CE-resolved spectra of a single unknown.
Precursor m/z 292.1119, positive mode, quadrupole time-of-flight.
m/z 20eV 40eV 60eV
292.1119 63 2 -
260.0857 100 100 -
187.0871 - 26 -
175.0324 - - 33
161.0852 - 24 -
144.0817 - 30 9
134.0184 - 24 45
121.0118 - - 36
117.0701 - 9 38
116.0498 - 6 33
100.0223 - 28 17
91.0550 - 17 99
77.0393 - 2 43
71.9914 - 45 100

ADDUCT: [M+H]+
FORMULA: C14H17N3O2S
SMILES: COCc1nsc(N2CCOC(c3ccccc3)C2)n1
NAME: 4-[3-(methoxymethyl)-1,2,4-thiadiazol-5-yl]-2-phenylmorpholine
